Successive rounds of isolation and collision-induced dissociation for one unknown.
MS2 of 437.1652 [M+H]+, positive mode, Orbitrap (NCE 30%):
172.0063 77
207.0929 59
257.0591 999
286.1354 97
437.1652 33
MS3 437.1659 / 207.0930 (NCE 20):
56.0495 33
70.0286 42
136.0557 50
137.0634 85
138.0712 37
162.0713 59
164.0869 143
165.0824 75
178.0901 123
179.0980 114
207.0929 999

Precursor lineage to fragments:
C20H26FN4O4S+, minus C9H14N2O3S gives C11H12FN2O+
Formula: C20H25FN4O4S
Smiles: Cn1cc(S(=O)(=O)N2CCOCC2)cc1C(=O)N1CCN(c2ccc(F)cc2)CC1
Name: 4-({5-[4-(4-FLUOROPHENYL)PIPERAZINE-1-CARBONYL]-1-METHYL-1H-PYRROL-3-YL}SULFONYL)MORPHOLINE
